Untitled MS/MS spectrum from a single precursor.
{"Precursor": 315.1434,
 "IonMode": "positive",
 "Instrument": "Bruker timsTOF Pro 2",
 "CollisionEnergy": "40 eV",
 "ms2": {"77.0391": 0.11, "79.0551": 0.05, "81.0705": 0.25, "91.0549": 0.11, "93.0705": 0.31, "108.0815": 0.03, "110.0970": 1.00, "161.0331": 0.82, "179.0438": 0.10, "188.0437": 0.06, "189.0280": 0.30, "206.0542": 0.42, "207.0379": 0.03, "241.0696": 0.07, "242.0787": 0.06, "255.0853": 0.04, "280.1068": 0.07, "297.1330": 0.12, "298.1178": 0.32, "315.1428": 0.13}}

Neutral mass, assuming [M+H]+: 315.1434 - 1.0073 = 314.1361 Da.
Mass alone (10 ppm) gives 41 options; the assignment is C14H17F3N4O, error +2.2 ppm, RDBE 7.
My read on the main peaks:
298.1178 C14H15F3N3O+, loss of ammonia (H3N)
297.1330 C14H16F3N4+, loss of water (H2O)
280.1068 C14H13F3N3+, loss of H5NO
206.0542 C7H7F3N3O+, loss of C7H11N
189.0280 C7H4F3N2O+, loss of C7H14N2
161.0331 C6H4F3N2+, loss of C8H14N2O
110.0970 C7H12N+, loss of C7H6F3N3O
81.0705 C6H9+, loss of C8H9F3N4O
77.0391 C6H5+, loss of C8H13F3N4O
Result: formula C14H17F3N4O, SMILES Cc1cc(C(F)(F)F)nc(C(=O)NC23CCCC2CNC3)n1
